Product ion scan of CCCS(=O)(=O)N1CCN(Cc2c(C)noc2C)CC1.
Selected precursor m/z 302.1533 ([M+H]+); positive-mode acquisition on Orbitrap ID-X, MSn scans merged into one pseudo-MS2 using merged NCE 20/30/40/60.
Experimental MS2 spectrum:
major	68.0494	110.0598
moderate	43.0179	193.1006	302.1534
minor	42.0339	52.0182	53.0260	83.0602	85.0760	86.0838	191.0850
